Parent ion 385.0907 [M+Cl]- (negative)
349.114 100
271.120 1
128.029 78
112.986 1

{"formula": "C16H19FN4O2S", "fragments": "349.114 C16H18FN4O2S-", "name": "3-(5-ethyl-1,3,4-thiadiazol-2-yl)-1-[4-(4-fluorophenyl)oxan-4-yl]urea", "smiles": "CCc1nnc(NC(=O)NC2(c3ccc(F)cc3)CCOCC2)s1", "instrument": "Orbitrap ID-X", "collision_energy": "NCE 20%"}
